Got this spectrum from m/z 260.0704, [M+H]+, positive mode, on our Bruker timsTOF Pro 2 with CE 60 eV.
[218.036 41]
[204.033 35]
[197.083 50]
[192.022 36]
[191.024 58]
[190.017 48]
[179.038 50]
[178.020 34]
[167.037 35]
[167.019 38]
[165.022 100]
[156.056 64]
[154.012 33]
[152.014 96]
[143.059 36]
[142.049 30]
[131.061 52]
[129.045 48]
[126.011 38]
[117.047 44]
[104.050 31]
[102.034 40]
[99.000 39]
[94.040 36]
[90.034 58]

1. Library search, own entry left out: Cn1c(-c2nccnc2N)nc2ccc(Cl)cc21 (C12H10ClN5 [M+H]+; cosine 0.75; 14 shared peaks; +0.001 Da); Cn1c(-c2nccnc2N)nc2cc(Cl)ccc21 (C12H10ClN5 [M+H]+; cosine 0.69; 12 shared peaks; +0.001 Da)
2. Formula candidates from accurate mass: C9H10F5NO2 (-0.2 ppm), C12H10ClN5 (+2.5 ppm), C14H10FNO3 (-5.2 ppm), C6H11F2N3O6 (+5.9 ppm); 34 CHNOPSFCl formulas within 10 ppm
3. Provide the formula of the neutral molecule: C12H10ClN5
4. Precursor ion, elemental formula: C12H11ClN5+
5. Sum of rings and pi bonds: 10
6. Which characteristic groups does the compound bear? benzene ring; imidazole; aryl chloride
7. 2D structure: Cn1c(-c2nccnc2N)nc2cccc(Cl)c21
